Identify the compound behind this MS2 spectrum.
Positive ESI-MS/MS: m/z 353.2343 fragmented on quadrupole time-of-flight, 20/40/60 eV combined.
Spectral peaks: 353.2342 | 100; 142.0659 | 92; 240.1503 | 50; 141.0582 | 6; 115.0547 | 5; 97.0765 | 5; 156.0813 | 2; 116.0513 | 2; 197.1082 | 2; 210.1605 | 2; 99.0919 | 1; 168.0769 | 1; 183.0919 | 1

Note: [M+H]+ assumed; M = 353.2343 - 1.0073 = 352.2270 Da.
formula_candidates=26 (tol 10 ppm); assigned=C21H28N4O; error=+2.0 ppm; rdbe=10
Peak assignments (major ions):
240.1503 C15H18N3+, loss of C6H11NO
142.0659 C10H8N+, loss of C11H21N3O
141.0582 C10H7N+, loss of C11H22N3O
97.0765 C5H9N2+, loss of C16H20N2O
Substructures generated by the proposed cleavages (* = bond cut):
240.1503 *CN1CCN(Cc2ccc3ncccc3c2)CC1
142.0659 *Cc1ccc2ncccc2c1
141.0582 *Cc1ccc2ncccc2c1
Best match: O=C(CN1CCN(Cc2ccc3ncccc3c2)CC1)N1CCCCC1 [C21H28N4O]
